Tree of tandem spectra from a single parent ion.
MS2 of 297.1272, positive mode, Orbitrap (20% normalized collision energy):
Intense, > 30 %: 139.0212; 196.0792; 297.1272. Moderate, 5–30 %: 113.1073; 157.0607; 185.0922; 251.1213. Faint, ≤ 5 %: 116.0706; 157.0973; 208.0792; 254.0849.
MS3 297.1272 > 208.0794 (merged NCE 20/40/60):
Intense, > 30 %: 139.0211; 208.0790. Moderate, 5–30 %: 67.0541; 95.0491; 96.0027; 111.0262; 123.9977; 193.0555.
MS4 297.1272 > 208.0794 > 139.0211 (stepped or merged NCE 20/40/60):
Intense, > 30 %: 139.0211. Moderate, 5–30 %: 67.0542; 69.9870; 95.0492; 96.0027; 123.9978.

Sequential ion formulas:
C14H21N2O3S+ -(C3H7NO2)-> C11H14NOS+ -(C4H7N)-> C7H7OS+
1. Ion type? [M+H]+
2. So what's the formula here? C14H20N2O3S
3. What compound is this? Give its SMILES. CCc1ccc(C(=O)N2CCCN(CC(=O)O)CC2)s1
